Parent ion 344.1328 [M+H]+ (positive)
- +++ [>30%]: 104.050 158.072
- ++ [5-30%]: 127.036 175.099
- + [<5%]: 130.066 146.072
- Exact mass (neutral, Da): 343.1245
- Formulas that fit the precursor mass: C17H15F2N5O (+3.1 ppm), C13H20F3NO6 (+3.6 ppm), C9H19F2N7O3S (+5.0 ppm), C14H28Cl2NO2P (+6.0 ppm); 57 CHNOPSFCl formulas within 10 ppm
- Give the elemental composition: C17H15F2N5O
- Which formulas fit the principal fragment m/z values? 127.036 C7H5F2+
- Which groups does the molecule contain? urea; benzene ring; aryl fluoride
- Any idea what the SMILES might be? O=C(NCc1nc(-c2ccccc2)n[nH]1)NCc1cc(F)ccc1F
- Instrument: Bruker timsTOF Pro 2
- Energy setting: 40 eV
- CCS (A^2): 178.7
